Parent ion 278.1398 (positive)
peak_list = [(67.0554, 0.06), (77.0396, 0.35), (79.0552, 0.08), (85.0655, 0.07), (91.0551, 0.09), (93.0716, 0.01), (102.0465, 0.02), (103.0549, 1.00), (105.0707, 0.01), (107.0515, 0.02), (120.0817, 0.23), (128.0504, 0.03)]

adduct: [M+H]+
formula: C15H19NO4
fragments: 120.0817 C8H10N+, 103.0549 C8H7+, 91.0551 C7H7+, 79.0552 C6H7+, 77.0396 C6H5+
rdbe: 7
smiles: O=C(NCC(C(=O)O)c1ccccc1)C1CCCOC1
instrument: Bruker timsTOF Pro 2
collision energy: 60 eV
